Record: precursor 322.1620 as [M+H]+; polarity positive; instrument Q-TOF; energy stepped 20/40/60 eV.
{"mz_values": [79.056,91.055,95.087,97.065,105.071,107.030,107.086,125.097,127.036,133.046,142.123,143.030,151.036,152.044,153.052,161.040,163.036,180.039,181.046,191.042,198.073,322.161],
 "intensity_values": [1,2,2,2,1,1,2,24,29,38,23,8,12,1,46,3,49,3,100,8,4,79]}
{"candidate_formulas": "C21H23NS (-1.2 ppm), C18H21F2NO2 (+2.1 ppm), C14H28NO3PS (+6.1 ppm); 30 CHNOPSFCl formulas within 10 ppm", "formula": "C18H21F2NO2", "groups": "amide, benzene ring, aryl fluoride", "smiles": "CC1(C)C(NC(=O)C2CC2c2ccc(F)cc2F)C2CCOC21", "name": "2-(2,4-difluorophenyl)-N-{7,7-dimethyl-2-oxabicyclo[3.2.0]heptan-6-yl}cyclopropane-1-carboxamide"}
